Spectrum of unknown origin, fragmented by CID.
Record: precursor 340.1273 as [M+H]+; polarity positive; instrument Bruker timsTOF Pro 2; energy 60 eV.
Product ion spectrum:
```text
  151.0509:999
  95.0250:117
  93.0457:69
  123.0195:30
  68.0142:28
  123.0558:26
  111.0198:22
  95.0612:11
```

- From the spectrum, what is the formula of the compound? C16H16F3N3O2
- Common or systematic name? N-ethyl-N-[4-(trifluoromethyl)phenyl]-5H,6H,7H-pyrazolo[3,2-b][1,3]oxazine-2-carboxamide
- Proposed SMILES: CCN(C(=O)c1cc2n(n1)CCCO2)c1ccc(C(F)(F)F)cc1
